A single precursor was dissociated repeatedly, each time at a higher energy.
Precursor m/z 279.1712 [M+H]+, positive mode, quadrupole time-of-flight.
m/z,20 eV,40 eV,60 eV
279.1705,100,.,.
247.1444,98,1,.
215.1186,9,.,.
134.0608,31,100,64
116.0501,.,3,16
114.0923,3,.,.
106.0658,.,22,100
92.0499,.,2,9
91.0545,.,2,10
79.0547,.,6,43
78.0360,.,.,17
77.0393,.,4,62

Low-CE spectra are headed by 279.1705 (C15H23N2O3+); high-CE spectra are headed by 106.0658 (C7H8N+).
Interpreted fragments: 247.1444 C14H19N2O2+, 134.0608 C8H8NO+, 116.0501 C8H6N+, 106.0658 C7H8N+, 91.0545 C7H7+, 79.0547 C6H7+, 78.0360 C5H4N+, 77.0393 C6H5+
MolecularFormula: C15H22N2O3
Annotation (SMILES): O(C)CC1CC(OC)CN1Cc1cccc(C(N)=O)c1
